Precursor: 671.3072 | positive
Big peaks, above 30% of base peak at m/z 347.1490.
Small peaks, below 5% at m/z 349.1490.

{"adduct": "[2M+Na]+", "formula": "C18H20N4O2", "rdbe": "11", "instrument": "Bruker timsTOF Pro 2", "collision_energy": "20 eV", "ccs": "248.1"}
